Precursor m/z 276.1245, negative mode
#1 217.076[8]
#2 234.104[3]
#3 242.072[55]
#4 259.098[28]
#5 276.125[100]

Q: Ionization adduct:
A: [M-H]-
Q: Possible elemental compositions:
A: C8H19N7O2S (-1.1 ppm), C13H21F2NOS (+2.1 ppm), C12H20FNO5 (-2.8 ppm), C16H15N5 (-3.5 ppm); 7 CHNOPSFCl formulas within 5 ppm
Q: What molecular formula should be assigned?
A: C16H15N5
Q: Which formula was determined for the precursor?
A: C16H14N5-
Q: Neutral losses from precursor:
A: H3N (ammonia) to 259.098
Q: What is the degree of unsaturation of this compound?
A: 12
Q: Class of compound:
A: Indoles
Q: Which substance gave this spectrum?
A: dapi
Q: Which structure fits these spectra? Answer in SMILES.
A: N=C(N)c1ccc(-c2cc3ccc(C(=N)N)cc3[nH]2)cc1
Q: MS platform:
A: Orbitrap ID-X
Q: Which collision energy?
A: NCE 20/60 merged
